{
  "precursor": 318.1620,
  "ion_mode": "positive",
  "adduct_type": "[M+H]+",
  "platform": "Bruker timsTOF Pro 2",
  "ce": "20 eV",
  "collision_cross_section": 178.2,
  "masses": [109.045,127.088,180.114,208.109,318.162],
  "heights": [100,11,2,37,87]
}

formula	C17H20FN3O2
smiles	Cc1cc(C(=O)N2CCN(Cc3ccc(F)cc3)CC2C)no1
